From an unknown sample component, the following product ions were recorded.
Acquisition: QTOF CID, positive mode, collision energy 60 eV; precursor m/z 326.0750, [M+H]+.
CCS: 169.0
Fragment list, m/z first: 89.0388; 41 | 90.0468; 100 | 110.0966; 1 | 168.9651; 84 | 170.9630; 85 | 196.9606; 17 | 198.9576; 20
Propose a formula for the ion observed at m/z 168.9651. C7H6Br+. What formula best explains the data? C15H20BrNO2. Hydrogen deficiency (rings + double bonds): 6. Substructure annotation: amide, alcohol, benzene ring, piperidine, aryl bromide. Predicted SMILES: Cc1cc(Br)cc(C(=O)N2CC(CO)CCC2C)c1. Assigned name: [1-(3-bromo-5-methylbenzoyl)-6-methylpiperidin-3-yl]methanol.
